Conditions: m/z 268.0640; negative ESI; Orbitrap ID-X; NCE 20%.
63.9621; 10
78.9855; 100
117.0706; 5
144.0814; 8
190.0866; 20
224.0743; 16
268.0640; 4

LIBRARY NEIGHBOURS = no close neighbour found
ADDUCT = [M-H]-
CANDIDATE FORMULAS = C13H8FN5O (0.0 ppm), C13H16FNS2 (+1.7 ppm), C10H17F2NOS2 (-2.6 ppm), C12H15NO4S (-3.4 ppm), C8H8F5N5 (+4.8 ppm); 11 CHNOPSFCl formulas within 5 ppm
FORMULA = C12H15NO4S
SMILES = CS(=O)(=O)N1CCc2ccccc2C1CC(=O)O
